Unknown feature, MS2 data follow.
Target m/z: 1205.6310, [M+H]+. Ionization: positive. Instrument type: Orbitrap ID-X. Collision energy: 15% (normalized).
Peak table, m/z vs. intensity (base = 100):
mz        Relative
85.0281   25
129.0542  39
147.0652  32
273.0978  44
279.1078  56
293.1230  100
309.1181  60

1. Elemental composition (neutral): C59H96O25
2. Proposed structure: C=C(C)C1CCC2(C(=O)OC3OC(COC4OC(CO)C(OC5OC(C)C(O)C(O)C5O)C(O)C4O)C(O)C(O)C3O)CCC3(C)C(CCC4C5(C)CCC(OC6OCC(O)C(O)C6OC6OC(C)C(O)C(O)C6O)C(C)(C)C5CCC43C)C12
3. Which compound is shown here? Cussosaponin C
4. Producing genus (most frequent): Pulsatilla
